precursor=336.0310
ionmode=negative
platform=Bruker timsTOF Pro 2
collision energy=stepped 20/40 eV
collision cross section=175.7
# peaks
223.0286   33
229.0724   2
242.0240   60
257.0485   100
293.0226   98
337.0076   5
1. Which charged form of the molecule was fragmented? [M-H]-
2. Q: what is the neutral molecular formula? C15H13Cl2N3O2
3. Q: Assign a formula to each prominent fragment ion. 293.0226 C14H11Cl2N2O-, 257.0485 C14H10ClN2O-, 223.0286 C10H8ClN2O2-
4. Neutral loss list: CHNO (isocyanic acid) to 293.0226
5. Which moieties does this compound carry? amide; benzene ring; pyridine; aryl chloride
6. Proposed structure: CC(NC(=O)c1ncccc1Cl)(C(N)=O)c1cccc(Cl)c1
